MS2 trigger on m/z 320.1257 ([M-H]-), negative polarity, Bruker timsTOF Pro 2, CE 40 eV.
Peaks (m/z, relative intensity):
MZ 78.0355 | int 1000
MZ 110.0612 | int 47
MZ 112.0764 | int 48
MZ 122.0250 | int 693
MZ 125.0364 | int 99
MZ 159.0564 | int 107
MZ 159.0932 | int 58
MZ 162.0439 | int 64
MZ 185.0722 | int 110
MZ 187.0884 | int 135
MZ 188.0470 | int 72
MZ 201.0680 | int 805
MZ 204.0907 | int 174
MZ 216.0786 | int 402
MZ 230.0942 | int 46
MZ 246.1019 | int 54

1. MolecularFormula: C15H19N3O5
2. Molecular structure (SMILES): CNC(=O)C1(COC)CCCN1C(=O)c1ccc(C(=O)O)nc1
3. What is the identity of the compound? 5-[2-(methoxymethyl)-2-(methylcarbamoyl)pyrrolidine-1-carbonyl]pyridine-2-carboxylic acid
